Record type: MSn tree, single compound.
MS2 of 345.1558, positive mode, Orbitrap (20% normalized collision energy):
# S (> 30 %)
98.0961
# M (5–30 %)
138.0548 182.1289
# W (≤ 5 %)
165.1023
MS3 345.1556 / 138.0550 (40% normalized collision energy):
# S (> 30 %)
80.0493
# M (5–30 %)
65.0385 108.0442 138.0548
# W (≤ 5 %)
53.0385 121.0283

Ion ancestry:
C17H21N4O4+, minus C10H13N3O2 gives C7H8NO2+
Identify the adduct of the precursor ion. [M+H]+
Proposed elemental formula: C17H20N4O4
Which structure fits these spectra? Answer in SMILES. Cc1noc(C2(NC(=O)Nc3ccc4c(c3)OCO4)CCCCC2)n1
